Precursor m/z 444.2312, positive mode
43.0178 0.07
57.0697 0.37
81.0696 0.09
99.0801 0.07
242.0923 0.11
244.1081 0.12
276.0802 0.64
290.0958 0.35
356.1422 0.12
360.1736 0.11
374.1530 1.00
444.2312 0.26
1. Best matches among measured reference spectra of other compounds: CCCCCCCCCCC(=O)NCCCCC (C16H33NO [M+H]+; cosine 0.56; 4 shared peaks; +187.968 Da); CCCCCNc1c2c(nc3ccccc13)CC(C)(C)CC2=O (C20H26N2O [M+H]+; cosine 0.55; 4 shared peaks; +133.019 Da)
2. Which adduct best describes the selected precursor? [M+H]+
3. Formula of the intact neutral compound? C24H33N3O3S
4. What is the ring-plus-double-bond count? 10
5. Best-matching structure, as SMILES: CCCCCn1c(SCC(=O)C(C)(C)C)nc2cc(C(=O)N3CCCC3)ccc2c1=O
6. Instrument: Orbitrap ID-X
7. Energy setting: 45% (normalized)
